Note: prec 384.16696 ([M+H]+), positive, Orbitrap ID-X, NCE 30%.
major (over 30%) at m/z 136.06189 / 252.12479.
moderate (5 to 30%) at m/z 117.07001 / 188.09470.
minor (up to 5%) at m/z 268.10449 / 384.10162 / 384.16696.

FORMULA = C19H21N5O4
SMILES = OCC1OC(n2cnc3c(NC4CCc5ccccc54)ncnc32)C(O)C1O
